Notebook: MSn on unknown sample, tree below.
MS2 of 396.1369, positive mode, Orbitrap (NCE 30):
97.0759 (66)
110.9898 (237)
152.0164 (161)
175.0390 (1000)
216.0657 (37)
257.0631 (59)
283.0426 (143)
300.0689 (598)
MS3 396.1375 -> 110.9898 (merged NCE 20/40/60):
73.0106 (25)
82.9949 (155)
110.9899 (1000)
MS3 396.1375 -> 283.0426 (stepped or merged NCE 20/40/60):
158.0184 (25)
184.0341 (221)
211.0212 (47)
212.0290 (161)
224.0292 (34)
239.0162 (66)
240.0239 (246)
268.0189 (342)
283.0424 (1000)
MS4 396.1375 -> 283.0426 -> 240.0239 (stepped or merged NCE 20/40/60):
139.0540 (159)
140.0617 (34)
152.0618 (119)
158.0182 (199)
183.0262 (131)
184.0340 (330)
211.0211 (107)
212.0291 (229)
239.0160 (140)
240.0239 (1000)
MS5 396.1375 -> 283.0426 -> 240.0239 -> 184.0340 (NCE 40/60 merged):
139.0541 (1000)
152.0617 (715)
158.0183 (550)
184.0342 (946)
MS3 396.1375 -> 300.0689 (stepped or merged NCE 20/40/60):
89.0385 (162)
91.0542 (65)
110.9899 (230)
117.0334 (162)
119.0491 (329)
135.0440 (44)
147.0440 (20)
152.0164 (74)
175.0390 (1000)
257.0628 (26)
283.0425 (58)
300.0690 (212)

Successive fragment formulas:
C21H22N3O3S+ -(C5H11N3)-> C16H11O3S+ -(C2H3O)-> C14H8O2S+ -(C2O2)-> C12H8S+
C21H22N3O3S+ -(C5H8N2)-> C16H14NO3S+
Which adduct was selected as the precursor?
[M+H]+
Deduce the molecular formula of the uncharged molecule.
C21H21N3O3S
Proposed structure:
c1c(C)nn(C(CNC(=O)c2cc3cccc(OC)c3o2)c2ccsc2)c1C
